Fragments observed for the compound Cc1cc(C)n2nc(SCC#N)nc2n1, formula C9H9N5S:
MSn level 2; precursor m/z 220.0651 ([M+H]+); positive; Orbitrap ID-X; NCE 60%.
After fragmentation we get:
m/z:66.0336 i:3 / m/z:67.0288 i:3 / m/z:107.0603 i:4 / m/z:108.0681 i:5 / m/z:125.0709 i:20 / m/z:134.0712 i:100 / m/z:153.0356 i:3 / m/z:180.0468 i:12 ann:C7H8N4S+
